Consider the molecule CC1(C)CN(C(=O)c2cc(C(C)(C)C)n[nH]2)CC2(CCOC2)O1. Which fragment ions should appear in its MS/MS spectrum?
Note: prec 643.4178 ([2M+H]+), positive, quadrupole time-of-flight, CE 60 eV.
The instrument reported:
(322.2137,999)
(151.0879,600)
(304.2031,244)
(154.1237,150)
(83.0502,149)
(250.1560,96)
(180.1143,80)
(222.1613,71)
CCS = 265.9
